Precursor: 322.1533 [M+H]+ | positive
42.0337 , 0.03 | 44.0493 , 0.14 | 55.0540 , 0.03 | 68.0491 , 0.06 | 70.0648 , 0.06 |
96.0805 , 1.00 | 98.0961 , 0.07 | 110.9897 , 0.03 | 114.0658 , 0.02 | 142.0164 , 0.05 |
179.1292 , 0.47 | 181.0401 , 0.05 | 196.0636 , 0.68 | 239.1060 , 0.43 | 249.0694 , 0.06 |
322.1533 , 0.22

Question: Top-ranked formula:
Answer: C14H20ClN7
Question: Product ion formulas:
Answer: 239.1060 C11H16ClN4+; 196.0636 C9H11ClN3+; 179.1292 C9H15N4+; 96.0805 C6H10N+; 44.0493 C2H6N+
Question: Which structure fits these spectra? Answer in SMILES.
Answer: CN(c1ncc(Cl)cn1)C1CCN(Cc2ncnn2C)CC1
Question: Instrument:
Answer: Orbitrap ID-X
Question: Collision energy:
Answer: merged NCE 20/30/60
